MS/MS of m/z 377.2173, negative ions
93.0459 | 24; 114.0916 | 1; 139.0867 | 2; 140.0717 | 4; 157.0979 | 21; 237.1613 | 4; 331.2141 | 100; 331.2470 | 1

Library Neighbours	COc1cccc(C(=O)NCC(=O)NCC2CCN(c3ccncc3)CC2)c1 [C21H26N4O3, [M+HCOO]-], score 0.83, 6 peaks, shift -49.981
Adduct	[M+HCOO]-
Neutral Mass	332.2212
Formula	C18H28N4O2
Rdbe	7
Smiles	O=C(CNC(=O)C(C)(C)C)NC1CCC(Nc2ccccn2)CC1
Instrument	Bruker timsTOF Pro 2
Collision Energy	40 eV
Ccs	201.3
